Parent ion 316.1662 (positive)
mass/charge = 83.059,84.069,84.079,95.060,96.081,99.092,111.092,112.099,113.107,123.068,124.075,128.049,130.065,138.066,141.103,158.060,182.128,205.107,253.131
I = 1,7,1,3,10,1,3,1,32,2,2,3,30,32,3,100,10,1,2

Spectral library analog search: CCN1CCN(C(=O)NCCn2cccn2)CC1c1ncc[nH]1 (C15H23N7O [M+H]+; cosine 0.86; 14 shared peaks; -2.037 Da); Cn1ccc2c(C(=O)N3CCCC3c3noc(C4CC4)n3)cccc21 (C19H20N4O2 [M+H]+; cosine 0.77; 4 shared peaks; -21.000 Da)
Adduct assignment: [M+H]+
Identify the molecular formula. C17H21N3O3
Write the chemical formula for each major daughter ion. 158.060 C10H8NO+; 130.065 C9H8N+; 113.107 C6H13N2+; 96.081 C6H10N+; 84.069 C4H8N2+
Molecular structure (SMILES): NC(=O)CC1(O)CCCN(Cc2cc3ccccc3[nH]c2=O)C1
Instrument: Bruker timsTOF Pro 2
Which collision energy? 40 eV
CCS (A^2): 172.6
